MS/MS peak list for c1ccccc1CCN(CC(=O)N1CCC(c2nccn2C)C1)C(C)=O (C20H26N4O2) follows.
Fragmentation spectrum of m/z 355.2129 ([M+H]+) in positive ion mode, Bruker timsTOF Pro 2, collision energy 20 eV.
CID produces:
# Peak m/z  Int. [%]  Ion
134.097  3  C9H12N+
152.119  100  C8H14N3+
176.107  42  C11H14NO+
204.102  82  C12H14NO2+
313.203  2  C18H25N4O+
355.214  43  C20H27N4O2+
